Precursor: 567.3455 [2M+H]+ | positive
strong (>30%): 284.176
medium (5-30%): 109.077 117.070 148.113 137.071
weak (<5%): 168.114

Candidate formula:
C17H21N3O
Which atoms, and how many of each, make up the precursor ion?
C34H43N6O2+
Molecular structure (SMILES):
Cc1n[nH]c(C)c1CC(=O)N(C)C1Cc2ccccc2C1
Which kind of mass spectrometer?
Bruker timsTOF Pro 2
Which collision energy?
20/40/60 eV combined
CCS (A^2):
256.8
